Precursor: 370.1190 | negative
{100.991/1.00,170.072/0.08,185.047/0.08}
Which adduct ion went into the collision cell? [M-H]-. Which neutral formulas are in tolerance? C17H18ClN7O (+0.4 ppm), C15H22F4NO3P (-2.9 ppm), C15H22FN5OS2 (+3.5 ppm); 47 CHNOPSFCl formulas within 5 ppm. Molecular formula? C17H18ClN7O. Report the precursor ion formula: C17H17ClN7O-. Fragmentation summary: 185.047 C9H5N4O-, 100.991 C3H2ClN2-. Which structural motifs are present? amide, secondary amine, pyridine, piperidine, pyrazole, aryl chloride. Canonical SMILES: O=C(Nc1cn[nH]c1-c1ccccn1)c1nn(C2CCNCC2)cc1Cl. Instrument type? Orbitrap ID-X. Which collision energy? NCE 60%.
